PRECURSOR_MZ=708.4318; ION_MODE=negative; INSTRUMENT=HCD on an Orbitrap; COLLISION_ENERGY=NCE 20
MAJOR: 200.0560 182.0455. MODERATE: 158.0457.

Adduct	[M-H]-
Formula	C38H63NO11
Class	Triterpenoids
Np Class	Terpenoids > Triterpenoids > Lanostane, Tirucallane and Euphane triterpenoids
Name	Fasciculic acid C
Smiles	C1CC(C(CO)CCC(O)C(C)(C)O)C2(C)C(O)CC3=C(CCC4C3(C)CC(O)C(OC(=O)CC(C)(O)CC(=O)NCC(=O)O)C4(C)C)C12C
Reported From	Hypholoma fasciculare
